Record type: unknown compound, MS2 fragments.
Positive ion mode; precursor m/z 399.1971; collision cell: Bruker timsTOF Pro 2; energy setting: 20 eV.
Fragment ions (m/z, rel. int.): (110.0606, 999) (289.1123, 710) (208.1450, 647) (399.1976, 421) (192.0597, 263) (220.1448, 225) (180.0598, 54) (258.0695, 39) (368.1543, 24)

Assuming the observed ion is [M+H]+, M is 399.1971 - 1.0073 = 398.1898 Da.
formula_candidates=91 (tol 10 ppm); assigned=C20H26N6OS; error=+2.4 ppm; rdbe=11
Major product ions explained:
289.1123 C14H17N4OS+, loss of C6H10N2
220.1448 C12H18N3O+, loss of C8H9N3S
208.1450 C11H18N3O+, loss of C9H9N3S
192.0597 C9H10N3S+, loss of C11H17N3O
110.0606 C6H8NO+, loss of C14H19N5S
Matched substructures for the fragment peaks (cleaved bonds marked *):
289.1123 *C1C(CNc2ncnc3sc(CC)cc23)CC(=O)N1C
220.1448 *CC1CC(=O)N(C)C1c1c(C)nn(C)c1C
208.1450 *C1CC(=O)N(C)C1c1c(C)nn(C)c1C
192.0597 *CNc1ncnc2sc(CC)cc12
Candidate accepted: CCc1cc2c(NCC3CC(=O)N(C)C3c3c(C)nn(C)c3C)ncnc2s1, C20H26N6OS.
